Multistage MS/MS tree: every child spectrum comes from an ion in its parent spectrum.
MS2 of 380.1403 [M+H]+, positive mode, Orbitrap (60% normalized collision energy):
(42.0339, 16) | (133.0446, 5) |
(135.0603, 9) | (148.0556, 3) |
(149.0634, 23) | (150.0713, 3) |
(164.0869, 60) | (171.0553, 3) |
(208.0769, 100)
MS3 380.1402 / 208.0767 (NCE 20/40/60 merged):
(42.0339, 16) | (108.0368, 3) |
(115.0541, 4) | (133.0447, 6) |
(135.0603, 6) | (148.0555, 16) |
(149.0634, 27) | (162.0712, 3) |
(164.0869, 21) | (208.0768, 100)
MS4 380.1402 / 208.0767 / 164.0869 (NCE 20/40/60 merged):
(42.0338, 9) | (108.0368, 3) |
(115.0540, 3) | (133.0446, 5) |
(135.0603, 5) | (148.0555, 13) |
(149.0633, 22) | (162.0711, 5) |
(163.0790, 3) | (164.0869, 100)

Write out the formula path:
C21H19FN3O3+, minus C10H8N2O gives C11H11FNO2+, minus CO2 gives C10H11FN+
formula: C21H18FN3O3
smiles: Fc1ccc2c(c1)C(C(=O)Nc1cccc3cccnc13)N(C(=O)OC)CC2
